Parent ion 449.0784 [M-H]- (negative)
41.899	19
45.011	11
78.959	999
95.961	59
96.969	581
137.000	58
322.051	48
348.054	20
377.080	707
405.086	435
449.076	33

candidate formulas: C17H16FN6O6P (+0.8 ppm), C12H19F4N6O4PS (-1.2 ppm), C11H22Cl2FN8O4P (-1.3 ppm), C16H20F5O7P (-2.2 ppm), C22H13F3N6S (-3.9 ppm); 192 CHNOPSFCl formulas within 5 ppm
formula: C17H16FN6O6P
diagnostic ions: 96.969 = dihydrogen phosphate; 78.959 = metaphosphate
class: Pyridines and derivatives / Phenylpyridines
name: Tedizolid phosphate
smiles: Cn1nnc(-c2ccc(-c3ccc(N4CC(COP(=O)(O)O)OC4=O)cc3F)cn2)n1
instrument: Orbitrap ID-X
collision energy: NCE 15/20/60 merged
